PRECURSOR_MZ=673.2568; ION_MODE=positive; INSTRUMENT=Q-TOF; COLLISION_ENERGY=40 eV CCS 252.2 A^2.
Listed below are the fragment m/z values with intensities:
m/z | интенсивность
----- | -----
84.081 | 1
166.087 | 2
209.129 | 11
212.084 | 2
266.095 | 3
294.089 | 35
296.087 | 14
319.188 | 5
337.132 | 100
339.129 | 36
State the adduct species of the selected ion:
[2M+H]+
Monoisotopic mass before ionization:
336.1241
Based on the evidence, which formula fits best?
C17H21ClN2O3
Interpreted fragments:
337.132 C17H22ClN2O3+; 294.089 C15H17ClNO3+; 266.095 C14H17ClNO2+
What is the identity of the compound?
4-[4-(2-chlorophenoxy)piperidine-1-carbonyl]-1-methylpyrrolidin-2-one
Give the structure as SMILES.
CN1CC(C(=O)N2CCC(Oc3ccccc3Cl)CC2)CC1=O
